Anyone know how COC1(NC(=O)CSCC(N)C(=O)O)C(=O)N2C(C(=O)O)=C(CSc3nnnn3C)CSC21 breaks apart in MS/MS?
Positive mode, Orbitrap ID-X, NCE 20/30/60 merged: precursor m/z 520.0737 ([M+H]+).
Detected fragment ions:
+++, above 30% of base peak	161.0378 [C5H9N2O2S+] 243.0432 [C9H11N2O4S+] 215.0484 [C8H11N2O3S+] 112.0213 [C5H6NS+] 115.0322 [C4H7N2S+] 247.0381 [C8H11N2O5S+] 158.0269 [C6H8NO2S+]
++, 5-30%	137.0165 [C6H5N2S+] 203.0485 [C7H11N2O3S+] 171.0585 88.0212 [C3H6NS+] 85.0104 [C4H5S+] 162.0218 [C5H8NO3S+] 197.0377 [C8H9N2O2S+] 139.0322 [C6H7N2S+] 116.0163 [C4H6NOS+] 199.0535 [C8H11N2O2S+] 183.0221 [C7H7N2O2S+] 328.0418 [C12H14N3O4S2+] 74.0056 [C2H4NS+]
